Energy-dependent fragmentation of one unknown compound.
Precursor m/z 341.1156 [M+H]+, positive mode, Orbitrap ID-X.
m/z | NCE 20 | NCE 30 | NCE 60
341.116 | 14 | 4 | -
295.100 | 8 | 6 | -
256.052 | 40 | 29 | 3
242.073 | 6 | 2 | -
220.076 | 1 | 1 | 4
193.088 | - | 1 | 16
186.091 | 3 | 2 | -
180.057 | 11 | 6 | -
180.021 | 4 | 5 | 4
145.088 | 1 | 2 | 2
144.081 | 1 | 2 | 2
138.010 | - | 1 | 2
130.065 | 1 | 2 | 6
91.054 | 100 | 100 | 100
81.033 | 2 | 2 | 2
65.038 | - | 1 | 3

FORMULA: C18H17ClN4O
SMILES: CCN(Cc1ccccc1)C(=O)c1cn(-c2ccccc2Cl)nn1
NAME: N-benzyl-1-(2-chlorophenyl)-N-ethyl-1H-1,2,3-triazole-4-carboxamide
